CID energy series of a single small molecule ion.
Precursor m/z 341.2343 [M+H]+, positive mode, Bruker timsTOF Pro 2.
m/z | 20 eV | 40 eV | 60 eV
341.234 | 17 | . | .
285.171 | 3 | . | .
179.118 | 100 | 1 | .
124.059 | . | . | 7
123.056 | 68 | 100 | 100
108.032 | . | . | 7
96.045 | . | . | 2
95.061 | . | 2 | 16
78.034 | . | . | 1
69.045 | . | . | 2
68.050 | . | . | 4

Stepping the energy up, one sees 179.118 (C10H15N2O+) lose its lead to 123.056 (C6H7N2O+).
FRAGMENTS: 179.118 C10H15N2O+; 123.056 C6H7N2O+; 95.061 C5H7N2+
FORMULA: C20H28N4O
SMILES: C1C(Nc2ccccc2)CCN1C(=O)c1cnn(C(C)(C)C)c1CC
